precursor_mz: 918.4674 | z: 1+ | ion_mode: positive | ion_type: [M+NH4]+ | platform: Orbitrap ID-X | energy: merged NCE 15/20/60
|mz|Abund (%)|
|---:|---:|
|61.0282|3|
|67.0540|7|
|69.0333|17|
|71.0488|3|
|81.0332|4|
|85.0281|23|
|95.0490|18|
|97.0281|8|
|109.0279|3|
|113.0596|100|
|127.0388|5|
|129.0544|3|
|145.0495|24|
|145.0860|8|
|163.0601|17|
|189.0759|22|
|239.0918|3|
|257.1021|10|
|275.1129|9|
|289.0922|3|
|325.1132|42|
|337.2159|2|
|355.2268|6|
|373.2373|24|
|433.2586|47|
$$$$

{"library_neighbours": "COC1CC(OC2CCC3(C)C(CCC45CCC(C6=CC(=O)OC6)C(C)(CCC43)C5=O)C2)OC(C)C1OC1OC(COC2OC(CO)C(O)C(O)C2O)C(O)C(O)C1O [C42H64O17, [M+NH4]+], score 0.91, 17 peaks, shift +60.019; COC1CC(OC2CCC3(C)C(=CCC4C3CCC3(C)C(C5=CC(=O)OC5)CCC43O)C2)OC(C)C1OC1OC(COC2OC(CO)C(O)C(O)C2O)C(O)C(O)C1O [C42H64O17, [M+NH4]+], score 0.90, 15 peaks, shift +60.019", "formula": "C44H68O19", "class": "Steroids and steroid derivatives / Steroid lactones", "np_class": "Terpenoids; Steroids; Cardenolides", "smiles": "COC1CC(OC2CCC3(C)C(CCC4C3CCC3(C)C(C5=CC(=O)OC5)C(OC(C)=O)CC43O)C2)OC(C)C1OC1OC(COC2OC(CO)C(O)C(O)C2O)C(O)C(O)C1O", "name": "challenge-055", "main_genus": "Nerium"}
